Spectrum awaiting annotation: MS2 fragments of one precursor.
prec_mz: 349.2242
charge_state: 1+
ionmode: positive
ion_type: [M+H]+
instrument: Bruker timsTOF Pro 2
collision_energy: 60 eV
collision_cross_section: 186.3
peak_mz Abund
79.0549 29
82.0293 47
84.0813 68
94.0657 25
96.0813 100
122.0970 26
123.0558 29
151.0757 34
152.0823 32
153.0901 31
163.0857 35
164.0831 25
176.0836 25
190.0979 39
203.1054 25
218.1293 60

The [M+H]+ assignment implies a neutral mass of 349.2242 - 1.0073 = 348.2169 Da.
Searched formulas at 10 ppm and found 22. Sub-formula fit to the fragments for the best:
C18H28N4O3 +2.2 ppm, 94%
C12H29N8O2P +5.2 ppm, 76%
C11H25FN10O2 +6.7 ppm, 94%
C14H24N10O +10.0 ppm, 95%
The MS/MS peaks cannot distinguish C18H28N4O3 from C14H24N10O. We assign C18H28N4O3 (+2.2 ppm error, RDBE 7).
Product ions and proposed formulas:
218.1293 C12H16N3O+, loss of C6H13NO2
190.0979 C10H12N3O+, loss of C8H17NO2
96.0813 C6H10N+, loss of C12H19N3O3
84.0813 C5H10N+, loss of C13H19N3O3; tetrahydropyridinium (piperidine type)
82.0293 C4H4NO+, loss of C14H25N3O2
We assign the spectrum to 1-({1-[6-methoxy-2-(methoxymethyl)pyrimidin-4-yl]piperidin-4-yl}methyl)piperidin-2-one, formula C18H28N4O3, SMILES C1CCCC(=O)N1CC1CCN(c2cc(OC)nc(COC)n2)CC1.
